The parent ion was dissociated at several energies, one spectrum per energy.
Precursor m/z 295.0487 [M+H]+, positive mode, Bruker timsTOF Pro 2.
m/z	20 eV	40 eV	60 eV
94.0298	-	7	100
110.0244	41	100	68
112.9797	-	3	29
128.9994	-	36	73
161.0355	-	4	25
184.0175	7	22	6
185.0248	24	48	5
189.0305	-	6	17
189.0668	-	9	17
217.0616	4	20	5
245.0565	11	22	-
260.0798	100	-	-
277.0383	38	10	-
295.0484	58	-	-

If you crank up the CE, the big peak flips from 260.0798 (C13H12N2O4+) to 94.0298 (C5H4NO+).
Question: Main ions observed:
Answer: 277.0383 C13H10ClN2O3+; 260.0798 C13H12N2O4+; 245.0565 C12H9N2O4+; 217.0616 C11H9N2O3+; 189.0668 C10H9N2O2+; 184.0175 C8H7ClNO2+; 128.9994 C8HO2+; 112.9797 C5H2ClO+
Question: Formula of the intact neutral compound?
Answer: C13H11ClN2O4
Question: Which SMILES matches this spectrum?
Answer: Cc1cc(C(=O)Nc2cc3c(cc2Cl)OCCO3)no1
